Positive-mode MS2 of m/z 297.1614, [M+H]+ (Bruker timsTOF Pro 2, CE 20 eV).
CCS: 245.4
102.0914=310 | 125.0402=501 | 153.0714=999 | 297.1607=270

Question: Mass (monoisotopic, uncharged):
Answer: 296.1536
Question: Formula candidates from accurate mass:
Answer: C15H21FN2O3 (+1.7 ppm), C12H26Cl2N4 (+2.3 ppm), C18H20N2O2 (+5.6 ppm); 25 CHNOPSFCl formulas within 10 ppm
Question: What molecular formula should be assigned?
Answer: C15H21FN2O3
Question: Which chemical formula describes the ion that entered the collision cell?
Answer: C15H22FN2O3+
Question: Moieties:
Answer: urea; benzene ring; aryl fluoride
Question: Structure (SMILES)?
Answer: c1(F)cc(CNC(=O)NCC2CCOC2)ccc1OCC
